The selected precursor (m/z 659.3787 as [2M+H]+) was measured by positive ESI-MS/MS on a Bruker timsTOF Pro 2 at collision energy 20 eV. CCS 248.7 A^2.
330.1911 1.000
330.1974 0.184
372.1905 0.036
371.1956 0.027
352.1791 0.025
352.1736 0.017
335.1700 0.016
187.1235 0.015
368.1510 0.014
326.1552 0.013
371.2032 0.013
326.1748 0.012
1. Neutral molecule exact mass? 329.1852
2. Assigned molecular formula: C17H23N5O2
3. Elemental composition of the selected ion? C34H47N10O4+
4. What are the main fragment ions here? 330.1911 C17H24N5O2+
5. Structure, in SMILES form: CC(=O)Nc1ccc(C)c(NCC(=O)Nc2c(C)nn(C)c2C)c1
